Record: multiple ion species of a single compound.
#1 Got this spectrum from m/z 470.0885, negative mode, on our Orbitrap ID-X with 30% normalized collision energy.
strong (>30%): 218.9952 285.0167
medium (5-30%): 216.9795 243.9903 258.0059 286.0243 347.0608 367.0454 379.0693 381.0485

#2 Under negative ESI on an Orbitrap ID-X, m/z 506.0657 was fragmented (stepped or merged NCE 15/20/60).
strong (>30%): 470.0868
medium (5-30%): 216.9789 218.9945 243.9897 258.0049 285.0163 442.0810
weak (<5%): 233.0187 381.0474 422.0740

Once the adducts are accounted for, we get 471.0958 from 470.0885 as [M-H]-, 471.0963 from 506.0657 as [M+Cl]-.
1. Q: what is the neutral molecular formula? C17H19F2N7O3S2
2. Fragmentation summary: from the [M+Cl]- precursor, 470.0868 C17H18F2N7O3S2-
3. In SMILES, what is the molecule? Cc1nc(NC(=O)NCCc2nnn(CCF)n2)sc1-c1ccc(S(C)(=O)=O)c(F)c1
4. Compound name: NVP-QAV-572
